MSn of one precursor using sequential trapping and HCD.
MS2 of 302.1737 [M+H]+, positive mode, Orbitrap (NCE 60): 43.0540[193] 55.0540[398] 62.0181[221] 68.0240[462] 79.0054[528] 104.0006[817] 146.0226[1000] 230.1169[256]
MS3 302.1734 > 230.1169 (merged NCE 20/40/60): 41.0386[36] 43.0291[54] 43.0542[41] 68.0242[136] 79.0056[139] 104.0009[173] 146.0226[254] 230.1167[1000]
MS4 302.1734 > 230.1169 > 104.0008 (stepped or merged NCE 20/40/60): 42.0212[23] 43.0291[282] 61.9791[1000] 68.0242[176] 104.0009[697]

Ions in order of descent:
C13H25ClN5O+ -(C4H8O)-> C9H17ClN5+
1. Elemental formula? C13H24ClN5O
2. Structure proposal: CCCCCCNc1nc(Cl)nc(NC(C)(C)CO)n1
